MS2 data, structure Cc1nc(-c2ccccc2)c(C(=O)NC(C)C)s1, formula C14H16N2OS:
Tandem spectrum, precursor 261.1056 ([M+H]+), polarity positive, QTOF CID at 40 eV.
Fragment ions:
**High, >30%** 91.055, 133.011, 135.027, 176.053, 202.033
**Mid, 5-30%** 89.039, 117.058, 161.006, 174.038
**Low, <5%** 160.022, 178.051, 201.049, 204.030, 219.058
CCS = 159.7
